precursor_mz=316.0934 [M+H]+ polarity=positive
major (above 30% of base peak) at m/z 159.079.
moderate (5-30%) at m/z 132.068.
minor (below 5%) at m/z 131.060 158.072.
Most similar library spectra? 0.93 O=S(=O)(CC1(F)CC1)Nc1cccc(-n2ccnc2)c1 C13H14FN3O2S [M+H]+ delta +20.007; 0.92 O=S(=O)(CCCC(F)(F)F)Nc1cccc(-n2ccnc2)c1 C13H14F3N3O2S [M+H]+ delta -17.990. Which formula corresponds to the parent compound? C13H15F2N3O2S. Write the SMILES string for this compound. CC(F)(F)CCS(=O)(=O)Nc1cccc(-n2ccnc2)c1. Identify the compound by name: 3,3-difluoro-N-[3-(1H-imidazol-1-yl)phenyl]butane-1-sulfonamide. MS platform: Bruker timsTOF Pro 2. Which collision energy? 40 eV. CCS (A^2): 173.8.
